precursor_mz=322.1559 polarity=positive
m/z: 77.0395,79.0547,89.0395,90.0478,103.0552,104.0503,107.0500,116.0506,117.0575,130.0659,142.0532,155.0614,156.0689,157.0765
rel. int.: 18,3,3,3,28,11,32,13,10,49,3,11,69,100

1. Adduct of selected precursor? [M+H]+
2. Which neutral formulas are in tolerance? C14H22F3N3S (-0.1 ppm), C8H22ClF2N7O2 (-1.7 ppm), C19H19N3O2 (+2.8 ppm), C18H24ClNO2 (-2.9 ppm), C11H20F5N3O2 (+3.3 ppm); 34 CHNOPSFCl formulas within 10 ppm
3. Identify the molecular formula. C19H19N3O2
4. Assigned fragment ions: 157.0765 C10H9N2+; 156.0689 C10H8N2+; 130.0659 C9H8N+
5. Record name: 3-(4-hydroxyphenyl)-N-[(1-phenyl-1H-imidazol-2-yl)methyl]propanamide
6. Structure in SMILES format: O=C(CCc1ccc(O)cc1)NCc1nccn1-c1ccccc1
7. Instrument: Bruker timsTOF Pro 2
8. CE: 60 eV
9. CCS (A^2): 171.5
